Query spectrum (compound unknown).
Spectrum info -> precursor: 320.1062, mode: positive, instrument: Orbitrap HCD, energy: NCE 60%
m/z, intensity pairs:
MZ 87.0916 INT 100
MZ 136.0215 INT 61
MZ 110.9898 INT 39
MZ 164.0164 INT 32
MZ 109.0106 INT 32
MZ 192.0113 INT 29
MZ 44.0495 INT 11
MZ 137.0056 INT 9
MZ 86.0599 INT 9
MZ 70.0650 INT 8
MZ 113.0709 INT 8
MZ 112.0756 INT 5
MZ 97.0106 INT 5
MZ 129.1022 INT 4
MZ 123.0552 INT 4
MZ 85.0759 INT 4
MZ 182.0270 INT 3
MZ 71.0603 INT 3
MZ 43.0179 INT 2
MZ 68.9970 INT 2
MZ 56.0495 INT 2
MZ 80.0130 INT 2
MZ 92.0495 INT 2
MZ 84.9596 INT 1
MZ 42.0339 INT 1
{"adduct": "[M+H]+", "neutral_mass": "319.0991", "formula": "C15H17N3O3S", "rdbe": "9", "groups": "amide; piperazine; thiophene", "smiles": "CC(=O)N1CCN(C(=O)Cc2cc(-c3cccs3)on2)CC1"}
